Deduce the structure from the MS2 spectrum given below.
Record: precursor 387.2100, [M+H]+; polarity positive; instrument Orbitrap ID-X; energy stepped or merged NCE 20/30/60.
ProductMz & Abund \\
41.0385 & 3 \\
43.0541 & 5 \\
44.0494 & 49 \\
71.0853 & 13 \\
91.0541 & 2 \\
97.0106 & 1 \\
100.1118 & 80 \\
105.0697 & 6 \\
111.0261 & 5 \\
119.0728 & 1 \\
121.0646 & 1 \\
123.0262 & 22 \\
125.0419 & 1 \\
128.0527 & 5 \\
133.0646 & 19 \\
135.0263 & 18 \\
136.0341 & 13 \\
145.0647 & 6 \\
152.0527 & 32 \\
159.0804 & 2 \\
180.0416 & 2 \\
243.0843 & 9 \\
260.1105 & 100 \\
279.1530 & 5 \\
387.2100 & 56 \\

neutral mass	386.2028
precursor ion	C22H31N2O2S+
fragments	260.1105 C15H18NOS+; 152.0527 C8H10NS+; 135.0263 C8H7S+; 133.0646 C9H9O+; 123.0262 C7H7S+; 100.1118 C6H14N+; 71.0853 C5H11+; 44.0494 C2H6N+
formula	C22H30N2O2S
rdbe	9
class	Carboxylic acids and derivatives / Amino acids, peptides, and analogues
groups	amide; secondary amine; benzene ring; thiophene
smiles	CCC(C)CNCC(=O)N1CCc2sccc2C1COc1cccc(C)c1
name	RU-SKI 43
